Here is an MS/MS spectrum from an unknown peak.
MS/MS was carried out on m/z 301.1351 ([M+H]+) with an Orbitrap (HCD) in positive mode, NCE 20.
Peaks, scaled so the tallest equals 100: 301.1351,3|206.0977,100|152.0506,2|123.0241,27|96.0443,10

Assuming [M+H]+, what neutral mass results? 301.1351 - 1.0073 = 300.1278 Da.
Mass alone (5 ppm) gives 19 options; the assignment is C17H17FN2O2, error +1.4 ppm, RDBE 10.
Fragment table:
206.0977 C12H13FNO+, loss of C5H5NO
123.0241 C7H4FO+, loss of C10H14N2O
96.0443 C5H6NO+, loss of C12H12FNO
Proposed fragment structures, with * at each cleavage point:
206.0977 *C1CCN(C(=O)c2ccccc2F)CC1
123.0241 *C(=O)c1ccccc1F
96.0443 *Oc1ccccn1
Taken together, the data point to c1cccc(C(=O)N2CCC(Oc3ccccn3)CC2)c1F (C17H17FN2O2).
